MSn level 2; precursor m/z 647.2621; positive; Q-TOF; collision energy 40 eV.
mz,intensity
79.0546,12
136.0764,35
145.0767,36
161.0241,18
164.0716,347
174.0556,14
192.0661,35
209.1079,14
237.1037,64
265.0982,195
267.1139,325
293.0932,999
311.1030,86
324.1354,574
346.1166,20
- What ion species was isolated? [2M+H]+
- Which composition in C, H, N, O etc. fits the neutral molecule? C18H17N3O3
- Determine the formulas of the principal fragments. 324.1354 C18H18N3O3+, 293.0932 C17H13N2O3+, 267.1139 C16H15N2O2+, 265.0982 C16H13N2O2+, 164.0716 C9H10NO2+
- Deduced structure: CNC(=O)c1cccc(OCc2nc(-c3cccc(C)c3)no2)c1
